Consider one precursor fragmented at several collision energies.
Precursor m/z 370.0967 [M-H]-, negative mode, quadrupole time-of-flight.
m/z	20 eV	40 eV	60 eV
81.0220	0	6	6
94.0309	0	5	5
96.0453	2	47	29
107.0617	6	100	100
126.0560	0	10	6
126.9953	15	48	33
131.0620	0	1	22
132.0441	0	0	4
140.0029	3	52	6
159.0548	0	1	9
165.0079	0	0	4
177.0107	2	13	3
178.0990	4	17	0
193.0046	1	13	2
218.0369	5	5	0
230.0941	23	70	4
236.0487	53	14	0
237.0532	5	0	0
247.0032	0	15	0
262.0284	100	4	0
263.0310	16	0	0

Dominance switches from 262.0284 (C13H9ClNO3-) to 107.0617 (C6H7N2-) across the collision energy range.
What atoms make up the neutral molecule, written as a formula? C19H18ClN3O3
Translate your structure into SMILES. Cc1ccnc(NC(=O)CN(C)C(=O)C2=Cc3cc(Cl)ccc3OC2)c1
